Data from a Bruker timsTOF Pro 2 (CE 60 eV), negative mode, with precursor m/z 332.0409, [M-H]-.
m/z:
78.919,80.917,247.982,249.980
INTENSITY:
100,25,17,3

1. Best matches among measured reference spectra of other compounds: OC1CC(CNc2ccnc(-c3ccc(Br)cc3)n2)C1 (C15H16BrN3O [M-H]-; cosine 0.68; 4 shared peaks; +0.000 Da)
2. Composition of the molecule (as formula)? C15H16BrN3O
3. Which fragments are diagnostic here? 78.919 = bromide
4. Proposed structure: c1(-c2ccc(Br)cc2)nccc(NC2CC(CO)C2)n1
